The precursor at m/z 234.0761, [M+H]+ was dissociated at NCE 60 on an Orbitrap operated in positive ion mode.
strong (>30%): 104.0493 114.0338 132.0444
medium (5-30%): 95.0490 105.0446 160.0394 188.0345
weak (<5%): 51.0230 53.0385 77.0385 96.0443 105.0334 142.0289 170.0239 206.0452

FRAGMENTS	206.0452 C10H8NO4+; 188.0345 C10H6NO3+; 160.0394 C9H6NO2+; 142.0289 C9H4NO+; 132.0444 C8H6NO+; 114.0338 C8H4N+; 104.0493 C7H6N+
NEUTRAL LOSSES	C2H4 (ethylene) to 206.0452, C2H6O (ethanol) to 188.0345, C3H6O2 (C3H6O2 (methyl acetate or propionic acid)) to 160.0394
FORMULA	C12H11NO4
RDBE	8
CLASS	Organoheterocyclic compounds > Quinolines and derivatives > Quinolones and derivatives
SMILES	CCOC(=O)C1C(=O)C(=O)Nc2ccccc21
NAME	ethyl 2,3-dioxo-1,4-dihydroquinoline-4-carboxylate
